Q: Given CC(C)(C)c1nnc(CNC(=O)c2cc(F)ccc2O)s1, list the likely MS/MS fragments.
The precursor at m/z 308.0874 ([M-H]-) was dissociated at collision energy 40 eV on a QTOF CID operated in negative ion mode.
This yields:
87.002 (44, C2H3N2S-), 109.009 (3, C6H2FO-), 110.018 (13), 111.025 (41, C6H4FO-), 112.981 (4), 136.021 (23, C7H3FNO-), 138.012 (11), 154.031 (100, C7H5FNO2-), 164.015 (3), 166.031 (17, C8H5FNO2-), 170.992 (18), 191.027 (5), 192.034 (21), 207.004 (13), 225.013 (2), 308.088 (4, C14H15FN3O2S-)
CCS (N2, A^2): 176.1
